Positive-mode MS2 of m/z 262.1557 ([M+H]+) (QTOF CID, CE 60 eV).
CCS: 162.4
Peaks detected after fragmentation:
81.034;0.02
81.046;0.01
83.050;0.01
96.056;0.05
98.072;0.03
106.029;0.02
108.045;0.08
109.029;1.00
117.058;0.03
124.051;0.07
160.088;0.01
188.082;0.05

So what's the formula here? C14H19N3O2
Moieties: amide, furan, pyrazole
SMILES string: CCC(C)n1nc(NC(=O)c2ccoc2C)cc1C
